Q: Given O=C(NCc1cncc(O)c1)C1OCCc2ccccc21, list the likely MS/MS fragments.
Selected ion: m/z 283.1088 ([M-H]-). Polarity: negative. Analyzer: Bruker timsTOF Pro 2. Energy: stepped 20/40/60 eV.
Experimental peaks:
strong (>30%): 123.056 [C6H7N2O-] 149.035 [C7H5N2O2-] 283.110 [C16H15N2O3-]
medium (5-30%): 107.038 [C6H5NO-]
Collision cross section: 188.0
